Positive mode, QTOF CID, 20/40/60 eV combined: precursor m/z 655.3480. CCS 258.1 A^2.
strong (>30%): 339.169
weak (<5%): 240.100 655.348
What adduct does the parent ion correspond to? [2M+Na]+
Neutral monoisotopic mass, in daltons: 316.1787
Composition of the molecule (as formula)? C18H24N2O3
Enter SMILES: Cc1ccc2c(c1)OCCN2C(=O)CC(C)N1CCCCC1=O
